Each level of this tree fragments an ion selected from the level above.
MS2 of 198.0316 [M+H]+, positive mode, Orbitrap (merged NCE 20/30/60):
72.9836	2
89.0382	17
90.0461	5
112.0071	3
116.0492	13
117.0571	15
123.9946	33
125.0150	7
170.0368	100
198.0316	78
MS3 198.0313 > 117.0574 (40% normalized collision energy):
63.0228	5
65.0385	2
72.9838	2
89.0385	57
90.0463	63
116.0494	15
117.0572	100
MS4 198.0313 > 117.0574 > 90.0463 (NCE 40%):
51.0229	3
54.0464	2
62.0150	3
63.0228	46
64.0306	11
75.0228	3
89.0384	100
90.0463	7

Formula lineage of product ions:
C9H9ClNO2+ -(CH2ClO2)-> C8H7N+ -(CHN)-> C7H6+
{"formula": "C9H8ClNO2", "smiles": "O=C(O)c1cc(C2CC2)c(Cl)cn1"}
